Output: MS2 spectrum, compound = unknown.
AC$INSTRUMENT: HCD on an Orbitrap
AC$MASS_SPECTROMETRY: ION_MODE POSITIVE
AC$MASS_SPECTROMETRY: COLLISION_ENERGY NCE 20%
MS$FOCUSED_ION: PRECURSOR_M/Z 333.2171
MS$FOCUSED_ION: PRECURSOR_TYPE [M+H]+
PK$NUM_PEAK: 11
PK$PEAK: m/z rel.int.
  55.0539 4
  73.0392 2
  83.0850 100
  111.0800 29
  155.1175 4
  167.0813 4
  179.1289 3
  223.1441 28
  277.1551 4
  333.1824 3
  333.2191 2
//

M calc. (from [M+H]+): 333.2171 - 1.0073 = 332.2098 Da
Exam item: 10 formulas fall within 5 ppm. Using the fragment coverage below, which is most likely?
C19H28N2O3 -0.5 ppm, 98%
C12H28N8OS -2.6 ppm, 100%
C13H29N6O2P +2.6 ppm, 98%
C12H25FN8O2 +4.1 ppm, 98%
Parsimony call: C19H28N2O3 (-0.5 ppm, RDBE 7) beats C12H28N8OS, which covers the fragments equally but needs more heteroatom kinds.
Which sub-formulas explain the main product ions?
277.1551 C15H21N2O3+, loss of butene (C4H8)
223.1441 C12H19N2O2+, loss of C7H10O
167.0813 C8H11N2O2+, loss of C11H18O
155.1175 C8H15N2O+, loss of C11H14O2
111.0800 C7H11O+, loss of C12H18N2O2
83.0850 C6H11+, loss of C13H18N2O3
55.0539 C4H7+, loss of C15H22N2O3
Possible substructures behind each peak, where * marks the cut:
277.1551 *c1ccc(OCC(=O)NNC(=O)C2CCCCC2)cc1
223.1441 *NNC(=O)COc1ccc(C(C)(C)C)cc1
167.0813 *C(=O)NNC(=O)C1CCCCC1
111.0800 *C(=O)C1CCCCC1
Formula C19H28N2O3 - structure CC(C)(C)c1ccc(OCC(=O)NNC(=O)C2CCCCC2)cc1.
